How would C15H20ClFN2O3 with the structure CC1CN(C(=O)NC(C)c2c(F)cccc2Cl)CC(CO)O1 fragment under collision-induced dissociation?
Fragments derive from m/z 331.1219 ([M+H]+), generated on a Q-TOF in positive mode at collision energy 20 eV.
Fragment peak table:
114.092 3
132.102 100
157.022 6
158.081 10
175.108 11
331.122 19
